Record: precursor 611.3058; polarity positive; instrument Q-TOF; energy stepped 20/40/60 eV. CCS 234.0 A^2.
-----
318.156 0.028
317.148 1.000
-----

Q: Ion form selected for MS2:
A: [2M+Na]+
Q: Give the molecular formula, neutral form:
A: C15H22N2O4
Q: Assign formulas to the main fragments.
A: 317.148 C15H22N2NaO4+
Q: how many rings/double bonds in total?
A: 6
